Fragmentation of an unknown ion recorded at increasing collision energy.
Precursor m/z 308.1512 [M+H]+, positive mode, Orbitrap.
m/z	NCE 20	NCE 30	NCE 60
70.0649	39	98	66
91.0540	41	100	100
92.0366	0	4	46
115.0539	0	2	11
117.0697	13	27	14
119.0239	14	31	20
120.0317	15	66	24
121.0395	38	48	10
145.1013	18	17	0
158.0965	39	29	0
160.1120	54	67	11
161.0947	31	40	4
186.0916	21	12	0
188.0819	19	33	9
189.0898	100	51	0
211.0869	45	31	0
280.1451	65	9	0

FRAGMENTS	186.0916 C12H12NO+; 160.1120 C11H14N+; 158.0965 C11H12N+; 145.1013 C11H13+; 117.0697 C9H9+; 115.0539 C9H7+; 91.0540 C7H7+; 70.0649 C4H8N+
FORMULA	C17H17N5O
SMILES	C1CC(Cc2ccccc2)N(C(=O)c2ccc3nnnn3c2)C1
